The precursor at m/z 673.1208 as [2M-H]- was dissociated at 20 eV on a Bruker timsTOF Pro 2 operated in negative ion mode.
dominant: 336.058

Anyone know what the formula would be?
C16H11N5O2S
Q: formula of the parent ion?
C32H21N10O4S2-
